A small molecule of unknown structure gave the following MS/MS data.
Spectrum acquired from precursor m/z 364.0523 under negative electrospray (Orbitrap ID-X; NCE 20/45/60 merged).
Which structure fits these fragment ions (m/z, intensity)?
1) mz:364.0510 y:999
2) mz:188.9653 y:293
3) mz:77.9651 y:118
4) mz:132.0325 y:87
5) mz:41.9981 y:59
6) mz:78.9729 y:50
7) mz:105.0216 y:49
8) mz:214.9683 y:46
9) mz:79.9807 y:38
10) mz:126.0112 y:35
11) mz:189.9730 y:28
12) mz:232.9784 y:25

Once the [M-H]- adduct is accounted for, M = 364.0523 + 1.0073 = 365.0596 Da.
Accurate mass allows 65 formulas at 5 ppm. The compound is C16H16ClN3O3S (-1.4 ppm, 10 rings plus double bonds).
The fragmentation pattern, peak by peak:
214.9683 C7H4ClN2O2S-, loss of C9H11NO
79.9807 H2NO2S-, loss of C16H13ClN2O
78.9729 HNO2S-, loss of C16H14ClN2O
77.9651 NO2S-, loss of C16H15ClN2O
41.9981 CNO-, loss of C15H15ClN2O2S; cyanate
Class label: Benzene and substituted derivatives / Benzenesulfonamides
The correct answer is Indapamide, C16H16ClN3O3S, SMILES CC1Cc2ccccc2N1NC(=O)c1ccc(Cl)c(S(N)(=O)=O)c1.
Caveat: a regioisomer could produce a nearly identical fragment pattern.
